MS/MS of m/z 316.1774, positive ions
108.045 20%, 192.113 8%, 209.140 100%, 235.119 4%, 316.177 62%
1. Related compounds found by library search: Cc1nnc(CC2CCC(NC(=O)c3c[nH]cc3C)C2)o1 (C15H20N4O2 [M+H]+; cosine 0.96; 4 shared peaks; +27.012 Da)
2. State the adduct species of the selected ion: [M+H]+
3. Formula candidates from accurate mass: C11H24F3N5S (-1.0 ppm), C13H22FN5O3 (-1.7 ppm), C16H21N5O2 (+1.9 ppm), C15H25NO6 (+6.1 ppm), C13H25N5O2S (-8.8 ppm); 24 CHNOPSFCl formulas within 10 ppm
4. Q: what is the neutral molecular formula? C16H21N5O2
5. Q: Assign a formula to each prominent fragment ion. 235.119 C11H15N4O2+, 209.140 C10H17N4O+, 192.113 C10H14N3O+, 108.045 C6H6NO+
6. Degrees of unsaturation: 9
7. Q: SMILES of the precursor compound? c1(C)[nH]ccc1C(=O)NCC1CC(OC)CN1c1ccncn1
8. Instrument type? Bruker timsTOF Pro 2
9. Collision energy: 20 eV
10. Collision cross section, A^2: 179.4
